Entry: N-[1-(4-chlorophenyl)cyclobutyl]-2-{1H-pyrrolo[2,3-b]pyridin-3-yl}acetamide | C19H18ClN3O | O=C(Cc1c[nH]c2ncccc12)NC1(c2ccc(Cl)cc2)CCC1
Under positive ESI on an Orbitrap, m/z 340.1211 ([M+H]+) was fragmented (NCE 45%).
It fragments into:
intense (over 30%) | 132.068, 159.055, 131.060, 312.090
moderate (5 to 30%) | 176.082
faint (up to 5%) | 154.042
